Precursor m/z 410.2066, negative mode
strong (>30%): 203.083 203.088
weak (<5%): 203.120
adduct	[M+HCOO]-
candidate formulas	C17H27F4N3O (-1.7 ppm), C17H28ClN7 (-2.9 ppm), C17H33ClFN3S (+4.4 ppm), C22H27N3O2 (-5.3 ppm); 33 CHNOPSFCl formulas within 10 ppm
formula	C22H27N3O2
smiles	CCC(C)c1ccccc1N1CC(C(=O)NCc2ccc(C)nc2)CC1=O
instrument	Bruker timsTOF Pro 2
collision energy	20 eV
ccs	204.8
